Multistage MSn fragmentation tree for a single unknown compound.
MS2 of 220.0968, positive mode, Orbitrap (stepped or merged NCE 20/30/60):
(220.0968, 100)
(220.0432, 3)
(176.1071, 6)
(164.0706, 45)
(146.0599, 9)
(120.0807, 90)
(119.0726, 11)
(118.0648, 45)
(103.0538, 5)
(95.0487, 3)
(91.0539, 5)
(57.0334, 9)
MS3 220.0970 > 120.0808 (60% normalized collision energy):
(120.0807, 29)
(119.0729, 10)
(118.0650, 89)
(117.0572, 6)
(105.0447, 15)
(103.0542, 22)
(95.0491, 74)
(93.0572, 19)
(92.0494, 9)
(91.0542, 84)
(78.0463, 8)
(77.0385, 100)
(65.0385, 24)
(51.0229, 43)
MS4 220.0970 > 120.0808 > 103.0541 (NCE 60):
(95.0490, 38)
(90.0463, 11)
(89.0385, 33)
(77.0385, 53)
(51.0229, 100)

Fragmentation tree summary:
C12H14NO3+ -(C4H4O3)-> C8H10N+ -(H3N)-> C8H7+
Q: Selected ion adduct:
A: [M+H]+
Q: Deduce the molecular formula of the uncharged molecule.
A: C12H13NO3
Q: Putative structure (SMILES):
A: CCC(=O)N1CCc2cc(C(=O)O)ccc21
Q: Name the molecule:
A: 1-Propionylindoline-5-carboxylic acid
